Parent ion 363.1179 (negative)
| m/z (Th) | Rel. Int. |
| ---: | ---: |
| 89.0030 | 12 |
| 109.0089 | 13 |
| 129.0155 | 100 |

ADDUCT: [M+HCOO]-
NEUTRAL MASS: 318.1191
CANDIDATE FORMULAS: C16H21ClF2O2 (-0.4 ppm), C14H17F3N2O3 (+1.8 ppm), C11H19ClN6O3 (-3.2 ppm); 55 CHNOPSFCl formulas within 10 ppm
FORMULA: C14H17F3N2O3
RDBE: 6
SMILES: O=C(NCCOc1ccc(F)cc1F)N1CC(F)CC1CO
INSTRUMENT: Bruker timsTOF Pro 2
COLLISION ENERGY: 60 eV
CCS: 178.8
